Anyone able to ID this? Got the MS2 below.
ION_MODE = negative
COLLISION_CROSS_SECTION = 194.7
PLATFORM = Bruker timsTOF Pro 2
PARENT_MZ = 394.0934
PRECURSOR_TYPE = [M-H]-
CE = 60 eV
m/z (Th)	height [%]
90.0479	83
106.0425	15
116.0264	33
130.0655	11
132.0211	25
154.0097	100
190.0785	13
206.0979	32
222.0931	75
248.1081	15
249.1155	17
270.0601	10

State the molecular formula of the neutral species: C19H19F2NO4S. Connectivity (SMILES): C1Cc2ccccc2C(CO)N1C(=O)Cc1ccc(S(=O)(=O)C(F)F)cc1.
